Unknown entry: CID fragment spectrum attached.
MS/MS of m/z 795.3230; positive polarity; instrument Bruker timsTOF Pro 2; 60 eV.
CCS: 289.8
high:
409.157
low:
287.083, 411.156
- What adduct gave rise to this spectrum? [2M+Na]+
- Chemical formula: C21H26N2O3S
- Structural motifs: amide; benzene ring; piperidine; thiazole
- Structural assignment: Cc1ccc(OC2CCN(C(=O)c3csc(C4CCCO4)n3)CC2)cc1C
